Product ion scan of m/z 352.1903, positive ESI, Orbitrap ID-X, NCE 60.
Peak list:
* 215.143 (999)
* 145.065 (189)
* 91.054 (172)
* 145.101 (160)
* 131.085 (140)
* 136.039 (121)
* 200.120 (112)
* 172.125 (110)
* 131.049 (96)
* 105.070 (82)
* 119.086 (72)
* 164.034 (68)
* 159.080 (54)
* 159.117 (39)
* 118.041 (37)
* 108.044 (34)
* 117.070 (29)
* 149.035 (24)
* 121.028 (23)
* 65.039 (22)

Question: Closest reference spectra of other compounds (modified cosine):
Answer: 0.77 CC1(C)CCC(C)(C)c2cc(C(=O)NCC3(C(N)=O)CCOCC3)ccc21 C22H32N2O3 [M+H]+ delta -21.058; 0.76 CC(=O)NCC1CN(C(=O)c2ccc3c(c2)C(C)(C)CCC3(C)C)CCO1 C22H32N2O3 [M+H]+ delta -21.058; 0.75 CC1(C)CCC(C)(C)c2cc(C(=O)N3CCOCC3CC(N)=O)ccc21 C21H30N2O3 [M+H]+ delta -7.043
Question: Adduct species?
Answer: [M+H]+
Question: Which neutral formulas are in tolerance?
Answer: C12H23F2N7O3 (-0.1 ppm), C14H29N3O5S (+0.7 ppm), C22H25NO3 (-1.2 ppm), C12H26ClF4N5 (+4.9 ppm); 21 CHNOPSFCl formulas within 5 ppm
Question: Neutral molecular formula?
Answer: C22H25NO3
Question: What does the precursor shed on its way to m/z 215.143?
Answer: C7H7NO2
Question: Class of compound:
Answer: Benzenoids > Benzene and substituted derivatives > Anilides
Question: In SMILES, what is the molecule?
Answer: CC1(C)CCC(C)(C)c2cc(C(=O)Nc3ccc(C(=O)O)cc3)ccc21
Question: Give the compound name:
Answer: 4-{[(5,5,8,8-Tetramethyl-5,6,7,8-tetrahydronaphthalen-2-yl)carbonyl]amino}benzoic acid
